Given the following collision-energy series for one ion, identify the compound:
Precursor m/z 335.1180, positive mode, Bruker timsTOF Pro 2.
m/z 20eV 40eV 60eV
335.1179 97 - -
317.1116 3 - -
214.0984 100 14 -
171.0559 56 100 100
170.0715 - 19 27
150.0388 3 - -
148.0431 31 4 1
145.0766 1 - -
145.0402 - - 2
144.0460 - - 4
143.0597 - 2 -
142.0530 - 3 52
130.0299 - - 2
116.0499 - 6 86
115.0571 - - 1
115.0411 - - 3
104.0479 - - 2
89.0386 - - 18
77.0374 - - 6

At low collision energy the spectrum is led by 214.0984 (C12H12N3O+); at high energy, 171.0559 (C10H7N2O+) takes over.
- Ionized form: [M+H]+
- Assigned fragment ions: 214.0984 C12H12N3O+, 171.0559 C10H7N2O+, 170.0715 C10H8N3+, 148.0431 C5H10NO2S+
- Top-ranked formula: C15H18N4O3S
- What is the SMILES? O=C(NCCN1CCCS1(=O)=O)c1ccn(-c2ccccc2)n1
